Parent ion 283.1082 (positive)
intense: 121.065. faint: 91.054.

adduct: [M+H]+
formula: C16H14N2O3
fragments: 121.065 C8H9O+
rdbe: 11
name: 2-{2-[(3-methoxyphenyl)methoxy]phenyl}-1,3,4-oxadiazole
smiles: COc1cccc(COc2ccccc2-c2nnco2)c1
instrument: Bruker timsTOF Pro 2
collision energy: 20 eV
ccs: 159.5
